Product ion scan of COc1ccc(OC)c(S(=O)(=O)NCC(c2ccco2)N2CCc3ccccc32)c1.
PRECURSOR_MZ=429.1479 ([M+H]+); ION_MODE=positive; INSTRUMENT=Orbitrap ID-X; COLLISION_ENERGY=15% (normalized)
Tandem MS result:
109.052 [100] C6H7NO+; 120.081 [30] C8H10N+; 124.039 [5]; 185.027 [31] C8H9O3S+; 212.107 [17] C14H14NO+; 310.075 [63] C14H16NO5S+; 361.122 [3] C18H21N2O4S+; 429.148 [18] C22H25N2O5S+
